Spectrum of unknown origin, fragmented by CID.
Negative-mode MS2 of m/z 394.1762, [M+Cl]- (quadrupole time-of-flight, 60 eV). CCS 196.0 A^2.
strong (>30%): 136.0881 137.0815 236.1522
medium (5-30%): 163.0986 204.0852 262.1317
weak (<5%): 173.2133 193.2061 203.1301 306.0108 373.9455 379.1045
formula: C17H25N7O2
name: N-[(3S,4S)-3-{[6-(dimethylamino)pyrimidin-4-yl]amino}oxan-4-yl]-2-(5-methyl-1H-imidazol-1-yl)acetamide
smiles: c1(N(C)C)cc(NC2COCCC2NC(=O)Cn2cncc2C)ncn1
